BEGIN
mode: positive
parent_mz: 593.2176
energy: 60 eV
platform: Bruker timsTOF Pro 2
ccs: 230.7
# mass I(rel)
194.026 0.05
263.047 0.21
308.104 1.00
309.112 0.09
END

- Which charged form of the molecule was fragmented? [2M+Na]+
- Determine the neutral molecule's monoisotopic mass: 285.1147
- So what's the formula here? C12H19N3O3S
- Annotated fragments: 308.104 C12H19N3NaO3S+, 194.026 C7H9NNaO2S+
- Proposed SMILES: Cc1ccccc1S(=O)(=O)NCCNC(=O)N(C)C
